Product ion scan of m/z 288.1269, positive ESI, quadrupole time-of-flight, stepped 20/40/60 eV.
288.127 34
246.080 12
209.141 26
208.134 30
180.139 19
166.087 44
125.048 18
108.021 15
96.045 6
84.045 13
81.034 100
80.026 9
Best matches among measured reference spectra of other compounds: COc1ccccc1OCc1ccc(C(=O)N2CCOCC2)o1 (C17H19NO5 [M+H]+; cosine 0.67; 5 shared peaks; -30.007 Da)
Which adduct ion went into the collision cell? [M+H]+
Elemental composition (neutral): C13H21NO4S
Name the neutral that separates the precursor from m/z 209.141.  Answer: CH3O2S
Calculate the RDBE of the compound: 4
Translate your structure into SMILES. CC(C)N(C(=O)c1ccc(CS(C)(=O)=O)o1)C(C)C
Assigned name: 5-(methanesulfonylmethyl)-N,N-bis(propan-2-yl)furan-2-carboxamide
